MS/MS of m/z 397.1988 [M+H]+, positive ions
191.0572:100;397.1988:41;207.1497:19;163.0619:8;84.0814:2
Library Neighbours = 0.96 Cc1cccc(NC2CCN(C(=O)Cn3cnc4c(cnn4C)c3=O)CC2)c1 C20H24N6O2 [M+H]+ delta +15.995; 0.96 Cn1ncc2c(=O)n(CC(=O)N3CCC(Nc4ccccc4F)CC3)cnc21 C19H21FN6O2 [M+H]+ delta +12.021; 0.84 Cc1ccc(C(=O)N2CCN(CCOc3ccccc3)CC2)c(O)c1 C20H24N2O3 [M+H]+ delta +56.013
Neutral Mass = 396.1910
Formula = C20H24N6O3
Precursor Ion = C20H25N6O3+
Fragments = 207.1497 C12H19N2O+, 191.0572 C8H7N4O2+, 163.0619 C7H7N4O+
Smiles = COc1cccc(NC2CCN(C(=O)Cn3cnc4c(cnn4C)c3=O)CC2)c1
Instrument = Bruker timsTOF Pro 2
Collision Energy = 20 eV
Ccs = 190.2
